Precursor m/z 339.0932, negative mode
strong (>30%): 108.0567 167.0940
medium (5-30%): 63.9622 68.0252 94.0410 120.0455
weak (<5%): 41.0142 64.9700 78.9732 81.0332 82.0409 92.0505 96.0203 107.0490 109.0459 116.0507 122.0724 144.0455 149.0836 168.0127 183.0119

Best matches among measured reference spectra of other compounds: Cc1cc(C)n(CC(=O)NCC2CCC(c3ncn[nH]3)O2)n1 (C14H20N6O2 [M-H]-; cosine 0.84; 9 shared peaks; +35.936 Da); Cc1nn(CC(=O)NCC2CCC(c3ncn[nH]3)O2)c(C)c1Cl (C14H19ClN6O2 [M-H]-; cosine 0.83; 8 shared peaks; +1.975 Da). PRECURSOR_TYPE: [M-H]-. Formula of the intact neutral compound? C14H17FN4O3S. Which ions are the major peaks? 167.0940 C7H11N4O-, 108.0567 C5H6N3-, 94.0410 C4H4N3-, 68.0252 C2H2N3-, 63.9622 O2S-. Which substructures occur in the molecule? sulfonamide; benzene ring; aryl fluoride. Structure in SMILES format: O=S(=O)(Cc1ccccc1F)NCC1CCC(c2ncn[nH]2)O1. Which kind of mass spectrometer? Orbitrap ID-X. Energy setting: 60% (normalized).
